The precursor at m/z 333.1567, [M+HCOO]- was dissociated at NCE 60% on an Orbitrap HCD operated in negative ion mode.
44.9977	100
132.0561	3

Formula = C15H20N4O2
